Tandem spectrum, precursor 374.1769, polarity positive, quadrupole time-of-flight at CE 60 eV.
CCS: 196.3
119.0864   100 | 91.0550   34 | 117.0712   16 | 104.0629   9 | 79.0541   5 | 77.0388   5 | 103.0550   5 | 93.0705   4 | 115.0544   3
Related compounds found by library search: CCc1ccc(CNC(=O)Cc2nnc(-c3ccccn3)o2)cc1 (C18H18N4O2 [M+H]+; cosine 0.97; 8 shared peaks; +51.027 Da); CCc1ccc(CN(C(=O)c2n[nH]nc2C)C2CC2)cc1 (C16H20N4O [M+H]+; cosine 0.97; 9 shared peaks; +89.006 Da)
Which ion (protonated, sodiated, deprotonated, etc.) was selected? [M+Na]+
Which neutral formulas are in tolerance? C14H24F3N5O2 (-1.5 ppm), C19H29NO3S (+2.5 ppm), C16H27F2NO5 (+5.6 ppm); 32 CHNOPSFCl formulas within 10 ppm
From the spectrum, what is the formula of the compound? C19H29NO3S
Any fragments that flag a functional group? 91.0550 = benzyl/tropylium, 77.0388 = phenyl
functional_groups: amide; sulfone; benzene ring
Compound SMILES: Cc1ccc(C)c(CS(=O)(=O)C(C)C(=O)NC2CCC(C)CC2)c1
